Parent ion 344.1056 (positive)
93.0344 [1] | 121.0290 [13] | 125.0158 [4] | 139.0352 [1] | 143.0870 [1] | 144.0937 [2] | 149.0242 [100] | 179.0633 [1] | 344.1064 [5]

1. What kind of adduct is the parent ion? [M+H]+
2. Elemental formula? C19H18ClNO3
3. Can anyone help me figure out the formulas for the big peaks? 149.0242 C8H5O3+, 125.0158 C7H6Cl+, 121.0290 C7H5O2+
4. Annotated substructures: carboxylic acid; amide; benzene ring; piperidine; aryl chloride
5. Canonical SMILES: O=C(O)c1ccc(C(=O)N2CCC(c3ccc(Cl)cc3)CC2)cc1
6. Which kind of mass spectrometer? Bruker timsTOF Pro 2
7. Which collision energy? 40 eV
8. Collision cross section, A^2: 190.2
